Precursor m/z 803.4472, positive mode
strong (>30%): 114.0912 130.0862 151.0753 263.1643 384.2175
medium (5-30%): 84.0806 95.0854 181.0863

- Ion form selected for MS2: [M+H]+
- Give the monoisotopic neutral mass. 802.4404
- Formula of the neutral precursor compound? C46H62N2O10
- Looking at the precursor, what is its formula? C46H63N2O10+
- Which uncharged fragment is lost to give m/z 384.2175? C23H33NO6
- Structure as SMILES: c1ccc(OCCN2CCOCC2)cc1C(CCc1ccc(OC)c(OC)c1)OC(=O)C1CCCCN1C(=O)C(c1cc(OC)c(OC)c(OC)c1)C1CCCCC1
- Record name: SAFit2
- Instrument: Orbitrap ID-X
- Energy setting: NCE 30
